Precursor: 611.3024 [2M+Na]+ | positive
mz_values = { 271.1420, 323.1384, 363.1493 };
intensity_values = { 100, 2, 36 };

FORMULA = C13H21F3N2O2
PRECURSOR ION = C26H42F6N4NaO4+
INSTRUMENT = Bruker timsTOF Pro 2
COLLISION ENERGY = 20/40/60 eV combined
CCS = 240.6
